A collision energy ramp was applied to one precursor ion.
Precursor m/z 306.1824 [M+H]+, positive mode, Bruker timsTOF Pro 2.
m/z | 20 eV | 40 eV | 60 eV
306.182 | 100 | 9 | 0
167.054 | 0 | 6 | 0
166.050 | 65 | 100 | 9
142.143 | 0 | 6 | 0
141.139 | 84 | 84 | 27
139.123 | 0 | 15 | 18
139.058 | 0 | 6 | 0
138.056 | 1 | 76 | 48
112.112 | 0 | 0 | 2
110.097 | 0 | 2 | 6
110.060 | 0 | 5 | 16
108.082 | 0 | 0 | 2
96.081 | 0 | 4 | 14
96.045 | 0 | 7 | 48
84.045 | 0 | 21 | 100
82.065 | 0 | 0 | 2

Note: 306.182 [C16H24N3O3+] is the top peak at low CE, replaced by 84.045 [C4H6NO+] once the energy is high.
{"fragments": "166.050 C8H8NO3+, 141.139 C8H17N2+, 139.123 C8H15N2+, 138.056 C7H8NO2+, 110.060 C6H8NO+, 96.081 C6H10N+, 96.045 C5H6NO+, 84.045 C4H6NO+", "formula": "C16H23N3O3", "smiles": "Cc1cc(O)cc(=O)n1CC(=O)N1CC2CN(C)CC2(C)C1"}
